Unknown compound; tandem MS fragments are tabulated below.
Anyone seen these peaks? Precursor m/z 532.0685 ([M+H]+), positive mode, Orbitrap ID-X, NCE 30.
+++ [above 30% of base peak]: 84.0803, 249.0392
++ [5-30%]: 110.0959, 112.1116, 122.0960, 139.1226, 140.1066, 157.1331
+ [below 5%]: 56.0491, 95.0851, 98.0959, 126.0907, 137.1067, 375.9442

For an [M+H]+ ion, the uncharged species has mass 532.0685 - 1.0073 = 531.0612 Da.
Allowing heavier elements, C21H21F3IN3O2 fits at -3.5 ppm (RDBE 11).
Interpretation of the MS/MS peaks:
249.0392 C13H6F3NO+, loss of C8H16IN2O
140.1066 C8H14NO+, loss of C13H8F3IN2O
122.0960 C8H12N+, loss of C13H10F3IN2O2
112.1116 C7H14N+, loss of C14H8F3IN2O2
84.0803 C5H10N+, loss of C16H12F3IN2O2; tetrahydropyridinium (piperidine type)
Substructure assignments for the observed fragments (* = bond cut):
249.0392 *C(=O)c1ccc(F)c(F)c1Nc1ccc(*)cc1F
140.1066 *CC(O)(C*)C1CCCCN1
84.0803 *C1CCCCN1
Assign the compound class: Benzene and substituted derivatives / Benzoic acids and derivatives
Structure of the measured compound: Cobimetinib, C21H21F3IN3O2, O=C(c1ccc(F)c(F)c1Nc1ccc(I)cc1F)N1CC(O)(C2CCCCN2)C1.
